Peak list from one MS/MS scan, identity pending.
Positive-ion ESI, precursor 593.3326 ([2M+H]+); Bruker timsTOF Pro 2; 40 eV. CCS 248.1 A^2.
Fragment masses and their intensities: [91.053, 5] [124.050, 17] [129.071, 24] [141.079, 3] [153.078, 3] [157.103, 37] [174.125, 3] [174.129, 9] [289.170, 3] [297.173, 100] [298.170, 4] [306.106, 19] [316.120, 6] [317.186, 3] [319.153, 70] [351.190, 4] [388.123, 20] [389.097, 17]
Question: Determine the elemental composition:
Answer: C17H20N4O
Question: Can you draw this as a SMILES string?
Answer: Cn1cc(NC(=O)N2CC3(CCC3)C2c2ccccc2)cn1
Question: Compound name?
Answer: N-(1-methyl-1H-pyrazol-4-yl)-1-phenyl-2-azaspiro[3.3]heptane-2-carboxamide
